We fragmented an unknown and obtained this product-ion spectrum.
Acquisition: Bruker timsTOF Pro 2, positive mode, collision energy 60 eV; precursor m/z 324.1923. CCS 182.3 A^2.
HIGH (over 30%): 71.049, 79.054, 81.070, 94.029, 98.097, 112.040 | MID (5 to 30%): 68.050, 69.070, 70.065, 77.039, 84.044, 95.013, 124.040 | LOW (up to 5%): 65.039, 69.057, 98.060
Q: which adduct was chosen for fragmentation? [M+H]+. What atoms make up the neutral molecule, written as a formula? C16H25N3O4. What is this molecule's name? rac-(1R,2S)-N1-[2-(1-{[(oxolan-2-yl)formamido]methyl}cyclopropyl)ethyl]cyclopropane-1,2-dicarboxamide. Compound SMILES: NC(=O)C1CC1C(=O)NCCC1(CNC(=O)C2CCCO2)CC1.
